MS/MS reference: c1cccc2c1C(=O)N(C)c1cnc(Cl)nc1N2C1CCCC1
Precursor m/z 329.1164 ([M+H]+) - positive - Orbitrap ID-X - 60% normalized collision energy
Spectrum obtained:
# intense [> 30 %]
261.054 [C12H10ClN4O+], 198.066 [C11H8N3O+], 200.082 [C11H10N3O+], 225.077 [C12H9N4O+], 173.071 [C10H9N2O+], 232.028 [C11H7ClN3O+], 233.035 [C11H8ClN3O+], 234.043 [C11H9ClN3O+], 218.048 [C11H9ClN3+]
# moderate [5–30 %]
120.044 [C7H6NO+], 171.056 [C10H7N2O+], 246.031 [C11H7ClN4O+]
